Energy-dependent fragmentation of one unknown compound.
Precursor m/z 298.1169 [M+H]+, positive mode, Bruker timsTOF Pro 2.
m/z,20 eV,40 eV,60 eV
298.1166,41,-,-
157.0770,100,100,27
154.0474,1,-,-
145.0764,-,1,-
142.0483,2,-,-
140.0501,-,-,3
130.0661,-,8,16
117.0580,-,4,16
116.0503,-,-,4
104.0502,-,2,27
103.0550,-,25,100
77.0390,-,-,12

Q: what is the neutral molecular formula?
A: C14H14F3N3O
Q: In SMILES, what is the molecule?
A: CN(Cc1nc(-c2ccccc2)c[nH]1)C(=O)CC(F)(F)F
